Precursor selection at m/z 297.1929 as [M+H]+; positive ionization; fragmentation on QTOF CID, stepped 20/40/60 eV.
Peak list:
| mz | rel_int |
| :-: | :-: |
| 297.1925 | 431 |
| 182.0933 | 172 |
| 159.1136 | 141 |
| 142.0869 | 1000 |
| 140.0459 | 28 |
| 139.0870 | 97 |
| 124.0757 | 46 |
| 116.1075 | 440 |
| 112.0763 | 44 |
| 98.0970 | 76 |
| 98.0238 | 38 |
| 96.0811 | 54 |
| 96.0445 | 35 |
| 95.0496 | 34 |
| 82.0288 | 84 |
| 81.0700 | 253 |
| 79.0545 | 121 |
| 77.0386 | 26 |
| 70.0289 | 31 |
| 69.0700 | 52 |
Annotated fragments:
182.0933 C8H12N3O2+; 159.1136 C7H15N2O2+; 142.0869 C7H12NO2+; 139.0870 C7H11N2O+; 116.1075 C6H14NO+; 82.0288 C4H4NO+; 81.0700 C6H9+; 79.0545 C6H7+
Any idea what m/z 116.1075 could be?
C6H14NO+
Formula:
C14H24N4O3
Ring/double-bond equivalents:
5
Substructures:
alcohol, urea, pyrrolidine
Write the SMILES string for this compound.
CC(C)c1noc(CCNC(=O)N2CC(C)C(CO)C2)n1
Q: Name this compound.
(3S,4S)-3-(hydroxymethyl)-4-methyl-N-{2-[3-(propan-2-yl)-1,2,4-oxadiazol-5-yl]ethyl}pyrrolidine-1-carboxamide
